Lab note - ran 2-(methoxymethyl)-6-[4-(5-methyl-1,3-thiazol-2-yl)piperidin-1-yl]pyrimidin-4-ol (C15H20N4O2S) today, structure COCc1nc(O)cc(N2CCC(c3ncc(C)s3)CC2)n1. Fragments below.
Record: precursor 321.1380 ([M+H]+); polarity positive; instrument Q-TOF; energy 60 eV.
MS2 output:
(138.037, 100) "C7H8NS+" / (126.037, 75) "C6H8NS+" / (137.030, 73) "C7H7NS+" / (150.037, 53) "C8H8NS+" / (82.066, 51) "C5H8N+" / (152.053, 49) "C8H10NS+" / (166.069, 44) "C9H12NS+" / (139.045, 43) "C7H9NS+" / (151.044, 41) "C8H9NS+" / (100.022, 37) "C4H6NS+" / (112.022, 33) "C5H6NS+" / (73.011, 23)
Ion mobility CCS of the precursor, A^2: 180.6
